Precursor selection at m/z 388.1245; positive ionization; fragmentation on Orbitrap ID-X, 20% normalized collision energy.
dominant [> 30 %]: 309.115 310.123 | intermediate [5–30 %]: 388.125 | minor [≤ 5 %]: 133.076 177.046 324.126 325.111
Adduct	[M+H]+
Neutral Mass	387.1165
Formula	C18H18FN5O2S
Name	Atuveciclib
Smiles	COc1cc(F)ccc1-c1ncnc(Nc2cccc(CS(C)(=N)=O)c2)n1
